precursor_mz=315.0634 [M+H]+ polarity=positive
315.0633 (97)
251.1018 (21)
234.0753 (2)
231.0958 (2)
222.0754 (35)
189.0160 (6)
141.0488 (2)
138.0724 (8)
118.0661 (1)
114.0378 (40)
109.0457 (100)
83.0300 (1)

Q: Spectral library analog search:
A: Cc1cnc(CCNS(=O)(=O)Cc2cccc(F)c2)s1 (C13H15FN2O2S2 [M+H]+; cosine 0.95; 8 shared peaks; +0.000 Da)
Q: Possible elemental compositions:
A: C13H15FN2O2S2 (+0.7 ppm), C10H19O7PS (-8.9 ppm), C10H11ClN6O4 (+9.8 ppm); 85 CHNOPSFCl formulas within 10 ppm
Q: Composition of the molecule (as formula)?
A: C13H15FN2O2S2
Q: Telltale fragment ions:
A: 109.0457 = fluorobenzyl
Q: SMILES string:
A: Fc1ccccc1CS(=O)(=O)NCCc1ncc(C)s1
Q: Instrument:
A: Bruker timsTOF Pro 2
Q: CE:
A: 20 eV
Q: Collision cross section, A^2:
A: 165.7
